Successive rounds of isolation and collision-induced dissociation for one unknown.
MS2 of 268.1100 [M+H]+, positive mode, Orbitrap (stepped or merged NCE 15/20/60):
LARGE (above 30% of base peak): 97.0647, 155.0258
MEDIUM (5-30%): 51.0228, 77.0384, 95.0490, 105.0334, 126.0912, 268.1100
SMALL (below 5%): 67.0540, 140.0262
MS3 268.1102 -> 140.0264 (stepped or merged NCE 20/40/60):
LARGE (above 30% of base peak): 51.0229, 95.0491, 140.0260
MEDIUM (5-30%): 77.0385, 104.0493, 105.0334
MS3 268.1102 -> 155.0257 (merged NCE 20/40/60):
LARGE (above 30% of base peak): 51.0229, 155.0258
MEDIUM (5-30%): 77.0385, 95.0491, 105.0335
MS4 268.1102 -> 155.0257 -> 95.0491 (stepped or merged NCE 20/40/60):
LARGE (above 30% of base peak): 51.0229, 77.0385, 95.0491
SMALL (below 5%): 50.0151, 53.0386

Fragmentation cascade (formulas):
C14H19ClNO2+ -(C7H12O2)-> C7H7ClN+
C14H19ClNO2+ -(C6H11NO)-> C8H8ClO+ -(C2HCl)-> C6H7O+
- Elemental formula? C14H18ClNO2
- Identify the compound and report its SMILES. COc1ccc(CNC(=O)C2CC2(C)C)cc1Cl
- Name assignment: (1S)-N-[(3-chloro-4-methoxyphenyl)methyl]-2,2-dimethylcyclopropane-1-carboxamide
